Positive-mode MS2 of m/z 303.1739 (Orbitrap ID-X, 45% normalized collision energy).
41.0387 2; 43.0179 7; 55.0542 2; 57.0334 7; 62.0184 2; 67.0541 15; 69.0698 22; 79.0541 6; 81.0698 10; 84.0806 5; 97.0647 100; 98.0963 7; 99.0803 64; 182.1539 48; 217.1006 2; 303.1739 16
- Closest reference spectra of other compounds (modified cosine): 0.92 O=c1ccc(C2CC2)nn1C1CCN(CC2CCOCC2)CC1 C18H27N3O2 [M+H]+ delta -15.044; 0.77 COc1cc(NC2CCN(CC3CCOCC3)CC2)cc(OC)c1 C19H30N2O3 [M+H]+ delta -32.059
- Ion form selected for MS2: [M+H]+
- Neutral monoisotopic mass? 302.1664
- What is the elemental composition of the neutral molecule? C14H26N2O3S
- What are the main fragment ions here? 182.1539 C11H20NO+; 99.0803 C6H11O+; 97.0647 C6H9O+; 69.0698 C5H9+; 67.0541 C5H7+
- Report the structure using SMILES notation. O=S(=O)(NC1CCN(CC2CCOCC2)CC1)C1CC1
- So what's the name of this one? N-{1-[(oxan-4-yl)methyl]piperidin-4-yl}cyclopropanesulfonamide
